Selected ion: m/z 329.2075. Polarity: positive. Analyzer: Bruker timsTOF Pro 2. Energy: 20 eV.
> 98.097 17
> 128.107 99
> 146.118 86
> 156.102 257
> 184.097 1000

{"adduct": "[M+H]+", "candidate_formulas": "C16H28N2O5 (+1.2 ppm), C17H29FN2OS (+5.4 ppm), C15H29N4O2P (-7.9 ppm); 25 CHNOPSFCl formulas within 10 ppm", "formula": "C16H28N2O5", "smiles": "COC1CCCCN(CC(=O)N2CCC(OCCO)CC2)C1=O"}
